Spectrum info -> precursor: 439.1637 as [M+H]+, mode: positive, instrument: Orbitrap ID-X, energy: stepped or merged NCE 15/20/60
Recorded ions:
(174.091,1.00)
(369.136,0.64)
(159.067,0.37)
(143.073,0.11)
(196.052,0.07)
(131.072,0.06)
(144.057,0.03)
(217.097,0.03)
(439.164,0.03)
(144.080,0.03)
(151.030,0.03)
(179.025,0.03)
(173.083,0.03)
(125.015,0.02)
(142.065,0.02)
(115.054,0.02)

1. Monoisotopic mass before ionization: 438.1571
2. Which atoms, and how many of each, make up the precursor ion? C22H24ClN6O2+
3. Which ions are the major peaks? 369.136 C21H22ClN2O2+, 217.097 C12H13N2O2+, 196.052 C10H11ClNO+, 174.091 C11H12NO+, 143.073 C10H9N+, 131.072 C9H9N+
4. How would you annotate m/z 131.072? C9H9N+
5. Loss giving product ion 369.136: CH2N4
6. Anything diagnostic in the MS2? 125.015 = chlorobenzyl
7. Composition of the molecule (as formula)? C22H23ClN6O2
8. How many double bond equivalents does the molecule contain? 14
9. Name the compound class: Organoheterocyclic compounds > Indoles and derivatives > Indoles
10. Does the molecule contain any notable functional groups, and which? amide; methoxy; benzene ring; indole; aryl chloride
11. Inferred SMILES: c12cc(OC)ccc1[nH]cc2CCNC(=O)CC(Cn1cnnn1)c1ccc(Cl)cc1
